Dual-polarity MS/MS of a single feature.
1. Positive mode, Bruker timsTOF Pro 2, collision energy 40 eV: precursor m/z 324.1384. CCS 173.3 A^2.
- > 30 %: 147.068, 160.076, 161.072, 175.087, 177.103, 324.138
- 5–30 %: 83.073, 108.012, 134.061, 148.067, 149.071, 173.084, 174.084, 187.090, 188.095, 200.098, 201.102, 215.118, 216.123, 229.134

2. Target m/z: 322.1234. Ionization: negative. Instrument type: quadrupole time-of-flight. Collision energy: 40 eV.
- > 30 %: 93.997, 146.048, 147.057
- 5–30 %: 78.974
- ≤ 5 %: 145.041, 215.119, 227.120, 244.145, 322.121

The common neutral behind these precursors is 323.1311 from 324.1384 as [M+H]+; 323.1307 from 322.1234 as [M-H]-.
FORMULA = C15H21N3O3S
FRAGMENTS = from the [M+H]+ precursor, 229.134 C14H17N2O+; 177.103 C10H13N2O+; 175.087 C10H11N2O+; 161.072 C9H9N2O+; 160.076 C10H10NO+
SMILES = Cc1ccc2oc(N3CCC(CNS(C)(=O)=O)CC3)nc2c1
NAME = N-{[1-(5-methyl-1,3-benzoxazol-2-yl)piperidin-4-yl]methyl}methanesulfonamide
